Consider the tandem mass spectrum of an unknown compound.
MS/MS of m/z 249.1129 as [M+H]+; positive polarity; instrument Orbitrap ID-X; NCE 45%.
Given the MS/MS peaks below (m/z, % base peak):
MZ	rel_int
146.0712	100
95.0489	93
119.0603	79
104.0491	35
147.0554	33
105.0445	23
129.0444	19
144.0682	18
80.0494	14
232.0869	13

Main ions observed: 144.0682 C9H8N2+; 129.0444 C8H5N2+; 105.0445 C6H5N2+. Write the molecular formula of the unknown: C15H12N4. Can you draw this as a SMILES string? Cc1nc2ccccc2nc1N=Nc1ccccc1.
